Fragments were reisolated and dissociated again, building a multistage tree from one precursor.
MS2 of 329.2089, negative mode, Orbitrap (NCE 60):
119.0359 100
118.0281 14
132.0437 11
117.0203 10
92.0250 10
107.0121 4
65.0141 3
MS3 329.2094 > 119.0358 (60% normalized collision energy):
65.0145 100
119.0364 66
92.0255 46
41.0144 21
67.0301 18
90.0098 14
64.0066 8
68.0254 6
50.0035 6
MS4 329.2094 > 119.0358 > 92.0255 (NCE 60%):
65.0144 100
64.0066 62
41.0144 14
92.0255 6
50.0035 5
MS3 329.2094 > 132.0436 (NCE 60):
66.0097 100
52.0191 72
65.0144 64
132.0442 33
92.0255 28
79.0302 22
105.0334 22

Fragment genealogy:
C17H25N6O- -(C12H22N2O)-> C5H3N4- -(CHN)-> C4H2N3-
Ion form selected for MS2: [M-H]-. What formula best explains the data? C17H26N6O. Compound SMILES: CC1CC(C)CN(C(C)(C)CNC(=O)c2ncnc3nc[nH]c23)C1.
